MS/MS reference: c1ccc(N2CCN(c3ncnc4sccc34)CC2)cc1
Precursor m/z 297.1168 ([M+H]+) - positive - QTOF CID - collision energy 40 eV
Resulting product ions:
178.0439 (100, C8H8N3S+), 151.0330 (54), 137.0171 (39, C6H5N2S+), 297.1166 (17, C16H17N4S+), 120.0812 (15, C8H10N+), 204.0595 (14, C10H10N3S+), 104.0496 (7, C7H6N+), 118.0655 (7, C8H8N+), 180.0411 (6), 135.0016 (6, C6H3N2S+), 161.1078 (5, C10H13N2+), 146.0970 (4, C10H12N+), 132.0806 (4, C9H10N+), 241.0677 (4), 150.0246 (4), 164.0278 (4, C7H6N3S+)
